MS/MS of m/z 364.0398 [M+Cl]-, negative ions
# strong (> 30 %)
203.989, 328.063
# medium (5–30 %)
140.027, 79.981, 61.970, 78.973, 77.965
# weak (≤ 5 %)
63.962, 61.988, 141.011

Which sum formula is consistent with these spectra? C12H16ClN5O2S. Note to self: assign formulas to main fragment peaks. 328.063 C12H15ClN5O2S-; 203.989 C7H7ClNO2S-; 79.981 H2NO2S-; 78.973 HNO2S-; 77.965 NO2S-; 63.962 O2S-; 61.970 NOS-. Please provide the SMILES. Cc1cc(S(=O)(=O)NCc2nc(N(C)C)n[nH]2)ccc1Cl. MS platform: Orbitrap ID-X, MSn scans merged into one pseudo-MS2. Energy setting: stepped or merged NCE 15/20/40/60.
